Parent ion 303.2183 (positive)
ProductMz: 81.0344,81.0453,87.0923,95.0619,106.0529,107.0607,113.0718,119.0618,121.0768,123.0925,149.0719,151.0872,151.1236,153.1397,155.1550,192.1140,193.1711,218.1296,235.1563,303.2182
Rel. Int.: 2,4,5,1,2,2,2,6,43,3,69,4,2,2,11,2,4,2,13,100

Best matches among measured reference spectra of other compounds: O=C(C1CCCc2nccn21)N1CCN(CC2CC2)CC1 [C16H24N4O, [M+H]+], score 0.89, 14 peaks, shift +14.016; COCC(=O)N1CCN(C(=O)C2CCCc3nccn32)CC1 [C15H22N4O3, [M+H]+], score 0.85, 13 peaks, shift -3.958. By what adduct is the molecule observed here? [M+H]+. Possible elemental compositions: C17H26N4O (+1.2 ppm), C16H31ClN2O (-4.9 ppm), C16H30O5 (+5.6 ppm); 9 CHNOPSFCl formulas within 10 ppm. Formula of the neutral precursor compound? C17H26N4O. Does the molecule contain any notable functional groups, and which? amide, tertiary amine, piperazine, imidazole. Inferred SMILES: O=C(C1CCCc2nccn21)N1CCN(C2CCCC2)CC1. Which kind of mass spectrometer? Bruker timsTOF Pro 2. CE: 40 eV. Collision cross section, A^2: 260.3.
